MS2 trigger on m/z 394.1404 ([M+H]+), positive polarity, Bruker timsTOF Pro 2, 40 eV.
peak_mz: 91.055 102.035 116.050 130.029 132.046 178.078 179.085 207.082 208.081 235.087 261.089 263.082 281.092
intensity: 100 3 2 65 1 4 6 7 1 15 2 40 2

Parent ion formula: C21H20N3O5+
For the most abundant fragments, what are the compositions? 263.082 C16H11N2O2+; 235.087 C15H11N2O+; 130.029 C8H4NO+; 91.055 C7H7+
Which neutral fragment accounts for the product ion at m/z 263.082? C5H9NO3
What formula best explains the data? C21H19N3O5
Structural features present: carboxylic acid, amide, benzene ring, morpholine
Molecular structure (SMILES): c1ccccc1Cn1nc(C(=O)N2CCOC(C(=O)O)C2)c2ccccc2c1=O
What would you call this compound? 4-(3-benzyl-4-oxo-3,4-dihydrophthalazine-1-carbonyl)morpholine-2-carboxylic acid
